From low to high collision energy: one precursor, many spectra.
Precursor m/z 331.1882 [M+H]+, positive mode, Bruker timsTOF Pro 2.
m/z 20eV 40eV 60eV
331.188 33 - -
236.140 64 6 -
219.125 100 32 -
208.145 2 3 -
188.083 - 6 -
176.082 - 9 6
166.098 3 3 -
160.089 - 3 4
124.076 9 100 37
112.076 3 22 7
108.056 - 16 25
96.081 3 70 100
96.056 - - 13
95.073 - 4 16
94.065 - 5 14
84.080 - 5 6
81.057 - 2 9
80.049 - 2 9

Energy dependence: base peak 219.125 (C11H15N4O+) at low CE -> 96.081 (C6H10N+) at high CE.
{"fragments": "236.140 C12H18N3O2+, 219.125 C11H15N4O+, 124.076 C7H10NO+, 112.076 C6H10NO+, 108.056 C5H6N3+, 96.081 C6H10N+, 96.056 C4H6N3+, 95.073 C6H9N+", "formula": "C16H22N6O2", "smiles": "CCCc1nc(CN2CCC(C(=O)Nc3ncccn3)CC2)no1"}
